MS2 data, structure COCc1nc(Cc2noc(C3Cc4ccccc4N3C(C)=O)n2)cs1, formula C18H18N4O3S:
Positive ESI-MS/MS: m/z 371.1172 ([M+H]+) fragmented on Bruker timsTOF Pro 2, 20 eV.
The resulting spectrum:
118.066 287 C8H8N+
152.028 31 C6H6N3S+
160.076 297 C10H10NO+
180.023 20 C7H6N3OS+
184.054 999 C7H10N3OS+
188.071 88
194.039 32 C8H8N3OS+
212.050 23
226.065 67
254.075 270 C14H12N3S+
269.085 80 C14H13N4S+
296.084 31 C16H14N3OS+
297.082 52 C15H13N4OS+
311.097 68 C16H15N4OS+
329.107 70 C16H17N4O2S+
339.092 810 C17H15N4O2S+
353.108 112 C18H17N4O2S+
371.118 874 C18H19N4O3S+
Collision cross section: 182.2
